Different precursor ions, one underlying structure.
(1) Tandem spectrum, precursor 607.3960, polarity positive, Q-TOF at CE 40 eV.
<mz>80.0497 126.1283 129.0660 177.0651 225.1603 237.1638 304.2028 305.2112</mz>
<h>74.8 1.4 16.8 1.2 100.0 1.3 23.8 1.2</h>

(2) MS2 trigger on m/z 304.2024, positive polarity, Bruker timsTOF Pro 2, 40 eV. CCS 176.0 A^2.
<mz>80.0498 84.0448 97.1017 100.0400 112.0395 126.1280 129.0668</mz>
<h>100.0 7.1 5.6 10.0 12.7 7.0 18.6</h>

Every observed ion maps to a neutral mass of 303.1944 from 607.3960 as [2M+H]+; 303.1951 from 304.2024 as [M+H]+.
Formula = C17H25N3O2
Fragments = from the [2M+H]+ precursor, 304.2028 C17H26N3O2+, 225.1603 C12H21N2O2+, 129.0660 C5H9N2O2+, 80.0497 C5H6N+
Smiles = O=C(NCc1ccc[nH]1)C1CC(=O)N(C2CCCCCC2)C1
